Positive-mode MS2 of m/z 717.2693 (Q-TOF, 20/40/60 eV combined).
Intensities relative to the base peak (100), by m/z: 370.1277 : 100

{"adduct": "[2M+Na]+", "formula": "C19H17N5O2", "precursor_ion": "C38H34N10NaO4+", "fragments": "370.1277 C19H17N5NaO2+", "rdbe": "14"}
